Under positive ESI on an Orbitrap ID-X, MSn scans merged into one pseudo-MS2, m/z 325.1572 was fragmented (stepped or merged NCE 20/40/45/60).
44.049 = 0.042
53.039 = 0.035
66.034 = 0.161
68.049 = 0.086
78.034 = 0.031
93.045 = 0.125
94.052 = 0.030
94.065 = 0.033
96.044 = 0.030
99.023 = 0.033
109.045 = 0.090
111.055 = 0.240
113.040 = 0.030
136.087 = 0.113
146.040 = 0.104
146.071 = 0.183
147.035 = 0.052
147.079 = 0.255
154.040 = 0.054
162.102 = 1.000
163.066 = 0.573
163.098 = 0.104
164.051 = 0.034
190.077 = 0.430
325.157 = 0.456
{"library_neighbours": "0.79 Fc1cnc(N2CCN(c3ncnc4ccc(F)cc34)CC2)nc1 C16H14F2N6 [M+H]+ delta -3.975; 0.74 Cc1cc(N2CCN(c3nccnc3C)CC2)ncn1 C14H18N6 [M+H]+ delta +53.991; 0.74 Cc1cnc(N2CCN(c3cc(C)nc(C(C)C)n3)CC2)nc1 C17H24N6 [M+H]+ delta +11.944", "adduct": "[M+H]+", "neutral_mass": "324.1499", "candidate_formulas": "C11H25ClN6OS (0.0 ppm), C17H17FN6 (+0.2 ppm), C14H26FO5P (-0.8 ppm); 21 CHNOPSFCl formulas within 5 ppm", "formula": "C17H17FN6", "fragments": "190.077 C10H9FN3+, 162.102 C9H12N3+, 146.071 C8H8N3+, 93.045 C5H5N2+, 66.034 C4H4N+", "groups": "benzene ring; piperazine; pyrimidine; aryl fluoride", "smiles": "Cc1ccnc(N2CCN(c3ncnc4cc(F)ccc34)CC2)n1"}
